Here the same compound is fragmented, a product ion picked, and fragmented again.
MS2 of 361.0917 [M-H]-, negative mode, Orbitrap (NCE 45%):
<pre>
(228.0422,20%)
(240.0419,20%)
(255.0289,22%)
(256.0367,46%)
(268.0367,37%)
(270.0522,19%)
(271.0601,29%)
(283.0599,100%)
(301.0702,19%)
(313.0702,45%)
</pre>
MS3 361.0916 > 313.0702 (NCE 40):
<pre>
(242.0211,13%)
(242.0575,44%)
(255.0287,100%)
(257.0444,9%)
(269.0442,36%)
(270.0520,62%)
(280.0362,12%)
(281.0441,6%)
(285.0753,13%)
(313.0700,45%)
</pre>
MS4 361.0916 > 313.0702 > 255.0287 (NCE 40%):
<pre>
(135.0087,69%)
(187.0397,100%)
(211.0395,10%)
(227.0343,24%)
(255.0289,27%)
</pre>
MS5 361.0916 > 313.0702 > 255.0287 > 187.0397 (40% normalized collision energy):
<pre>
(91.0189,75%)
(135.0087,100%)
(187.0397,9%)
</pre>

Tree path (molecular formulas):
C18H17O8- -(CH4O2)-> C17H13O6- -(C3H6O)-> C14H7O5-
FORMULA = C18H18O8
NAME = Secosterigmatocystin
SMILES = COc1cc(O)c(C(CO)C(O)CO)c2oc3cccc(O)c3c(=O)c12
REPORTED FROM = Bipolaris sorokiniana, Aspergillus nidulans
